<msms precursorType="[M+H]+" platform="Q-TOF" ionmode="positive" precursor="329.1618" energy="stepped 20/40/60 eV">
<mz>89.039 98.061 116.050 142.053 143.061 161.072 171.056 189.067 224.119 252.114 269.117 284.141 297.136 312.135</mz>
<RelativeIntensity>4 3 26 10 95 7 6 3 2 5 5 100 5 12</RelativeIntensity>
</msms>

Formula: C17H20N4O3
Precursor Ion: C17H21N4O3+
Fragments: 312.135 C17H18N3O3+, 284.141 C16H18N3O2+, 161.072 C9H9N2O+, 143.061 C9H7N2+, 142.053 C9H6N2+
Neutral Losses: H3N (ammonia) to 312.135; CH3NO (formamide (or NH3 + CO)) to 284.141
Smiles: COCC1(C(N)=O)CCCN1C(=O)c1cc(-n2cccc2)ccn1
